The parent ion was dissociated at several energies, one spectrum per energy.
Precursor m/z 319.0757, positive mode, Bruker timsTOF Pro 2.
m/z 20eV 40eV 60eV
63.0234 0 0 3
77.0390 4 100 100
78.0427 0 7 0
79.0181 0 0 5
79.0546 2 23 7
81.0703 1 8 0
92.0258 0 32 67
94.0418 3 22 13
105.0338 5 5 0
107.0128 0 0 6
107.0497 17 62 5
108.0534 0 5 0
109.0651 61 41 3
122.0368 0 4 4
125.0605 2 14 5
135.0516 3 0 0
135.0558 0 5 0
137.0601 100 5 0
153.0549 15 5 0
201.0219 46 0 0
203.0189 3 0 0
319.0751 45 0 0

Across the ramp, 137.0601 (C8H9O2+) is the base peak at the low end and 77.0390 (C6H5+) at the high end.
Adduct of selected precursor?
[M+H]+
Elemental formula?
C15H14N2O4S
SMILES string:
c1cc(OC)cc(S(=O)(=O)n2cnc3ccccc32)c1OC
